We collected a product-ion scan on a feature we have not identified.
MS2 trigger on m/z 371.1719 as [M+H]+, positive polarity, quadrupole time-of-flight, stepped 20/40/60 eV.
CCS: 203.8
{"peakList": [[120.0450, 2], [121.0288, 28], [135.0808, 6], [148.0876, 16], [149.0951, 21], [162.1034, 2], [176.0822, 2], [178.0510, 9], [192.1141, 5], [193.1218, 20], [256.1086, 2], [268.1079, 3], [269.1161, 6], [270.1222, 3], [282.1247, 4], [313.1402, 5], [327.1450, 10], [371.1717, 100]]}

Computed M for [M+H]+: 371.1719 - 1.0073 = 370.1646
78 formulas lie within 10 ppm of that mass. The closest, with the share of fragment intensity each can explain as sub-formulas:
C12H22N10O2S -0.5 ppm, 98%
C19H22N4O4 +1.4 ppm, 100%
C17H24F2N4OS +2.0 ppm, 100%
C14H23ClN8O2 +3.7 ppm, 98%
C13H23N8O3P +4.2 ppm, 100%
Equal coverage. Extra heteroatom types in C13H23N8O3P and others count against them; C19H22N4O4 stands (+1.4 ppm, RDBE 11).
Annotated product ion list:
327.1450 C17H19N4O3+, loss of C2H4O
192.1141 C10H14N3O+, loss of C9H9NO3
178.0510 C9H8NO3+, loss of C10H15N3O
148.0876 C8H10N3+, loss of C11H13NO4
121.0288 C7H5O2+, loss of C12H18N4O2
Annotation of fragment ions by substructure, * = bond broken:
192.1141 *Nc1ccc(N2CCOCC2)nc1C
178.0510 *C(=O)c1ccc(OCC(N)=O)cc1
121.0288 *Oc1ccc(C(*)=O)cc1
We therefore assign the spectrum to Cc1nc(N2CCOCC2)ccc1NC(=O)c1ccc(OCC(N)=O)cc1, a compound of formula C19H22N4O4.
